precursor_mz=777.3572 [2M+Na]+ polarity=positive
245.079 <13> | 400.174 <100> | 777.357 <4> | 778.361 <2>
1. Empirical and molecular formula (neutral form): C20H27NO6
2. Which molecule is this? 3-{2-[(2,2-dimethyl-2,3-dihydro-1-benzofuran-7-yl)oxy]-N-(oxan-4-yl)acetamido}propanoic acid
3. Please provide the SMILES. CC1(C)Cc2cccc(OCC(=O)N(CCC(=O)O)C3CCOCC3)c2O1
4. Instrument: Bruker timsTOF Pro 2
5. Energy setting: stepped 20/40/60 eV
6. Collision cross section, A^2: 259.7
